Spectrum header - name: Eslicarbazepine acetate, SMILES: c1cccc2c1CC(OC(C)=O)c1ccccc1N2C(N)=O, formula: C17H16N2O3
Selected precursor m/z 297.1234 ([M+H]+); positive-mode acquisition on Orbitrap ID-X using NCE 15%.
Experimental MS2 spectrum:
<peaks>
'237.102' '1000' C15H13N2O+
'220.076' '22' C15H10NO+
'194.096' '330' C14H12N+
'192.081' '21' C14H10N+
</peaks>
